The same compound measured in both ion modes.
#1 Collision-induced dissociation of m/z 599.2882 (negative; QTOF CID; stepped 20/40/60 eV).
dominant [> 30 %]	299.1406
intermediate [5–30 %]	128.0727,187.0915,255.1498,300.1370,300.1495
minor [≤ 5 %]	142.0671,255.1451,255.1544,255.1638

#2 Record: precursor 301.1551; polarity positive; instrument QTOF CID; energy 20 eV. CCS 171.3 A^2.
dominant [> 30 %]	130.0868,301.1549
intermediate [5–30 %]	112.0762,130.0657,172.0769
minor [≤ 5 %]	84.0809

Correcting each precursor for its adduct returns 300.1477 from 599.2882 as [2M-H]-, 300.1478 from 301.1551 as [M+H]+.
Formula: C17H20N2O3
Fragments: from the [M+H]+ precursor, 172.0769 C11H10NO+; 130.0868 C6H12NO2+; 130.0657 C9H8N+; 112.0762 C6H10NO+; 84.0809 C5H10N+
Smiles: CC1(C(=O)O)CCN(C(=O)CCc2ccc3[nH]ccc3c2)C1
